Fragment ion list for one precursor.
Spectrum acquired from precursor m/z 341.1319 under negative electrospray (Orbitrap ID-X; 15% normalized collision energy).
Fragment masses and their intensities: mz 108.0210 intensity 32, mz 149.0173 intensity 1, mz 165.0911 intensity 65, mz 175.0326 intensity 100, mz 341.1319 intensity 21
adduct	[M-H]-
neutral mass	342.1402
precursor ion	C19H21N2O2S-
fragments	175.0326 C9H7N2S-, 165.0911 C10H13O2-, 108.0210 C6H4O2-
formula	C19H22N2O2S
rdbe	10
groups	thioether, benzene ring, imidazole
smiles	CCC(C)Oc1ccc(OCCSc2nc3ccccc3[nH]2)cc1
